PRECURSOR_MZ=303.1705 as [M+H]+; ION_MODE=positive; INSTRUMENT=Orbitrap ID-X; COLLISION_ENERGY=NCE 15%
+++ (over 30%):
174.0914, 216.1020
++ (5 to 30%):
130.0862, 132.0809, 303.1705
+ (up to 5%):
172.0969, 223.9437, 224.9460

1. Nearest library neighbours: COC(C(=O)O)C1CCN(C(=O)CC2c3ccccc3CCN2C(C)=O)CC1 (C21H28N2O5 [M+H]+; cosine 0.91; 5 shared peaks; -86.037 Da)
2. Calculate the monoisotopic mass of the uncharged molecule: 302.1630
3. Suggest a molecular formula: C17H22N2O3
4. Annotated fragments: 216.1020 C13H14NO2+; 174.0914 C11H12NO+; 132.0809 C9H10N+; 130.0862 C6H12NO2+
5. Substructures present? amide, alcohol, benzene ring
6. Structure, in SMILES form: CC(=O)N1CCc2ccccc2C1CC(=O)N1CC(C)(O)C1
